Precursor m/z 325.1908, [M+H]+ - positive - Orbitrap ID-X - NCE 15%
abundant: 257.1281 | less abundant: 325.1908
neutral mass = 324.1838
formula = C20H24N2O2
fragments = 257.1281 C15H17N2O2+
smiles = c1ccc(C)c(N(CC)C(=O)c2ccnc(OC3CCCC3)c2)c1
